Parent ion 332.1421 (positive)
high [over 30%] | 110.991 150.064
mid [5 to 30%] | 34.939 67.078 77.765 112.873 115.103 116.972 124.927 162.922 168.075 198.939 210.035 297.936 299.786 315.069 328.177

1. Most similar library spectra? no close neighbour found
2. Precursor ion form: [M+H]+
3. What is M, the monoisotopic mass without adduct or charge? 331.1354
4. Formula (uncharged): C17H21N3O2S
5. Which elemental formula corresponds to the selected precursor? C17H22N3O2S+
6. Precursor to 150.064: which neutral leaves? C10H14OS
7. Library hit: 6-(5-tert-butylthiophene-2-carbonyl)-2-methyl-2H,3H,5H,6H,7H,8H-pyrido[4,3-c]pyridazin-3-one
8. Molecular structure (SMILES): Cn1nc2c(cc1=O)CN(C(=O)c1ccc(C(C)(C)C)s1)CC2
9. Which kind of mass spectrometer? Bruker timsTOF Pro 2
10. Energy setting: 60 eV
11. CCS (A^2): 213.5
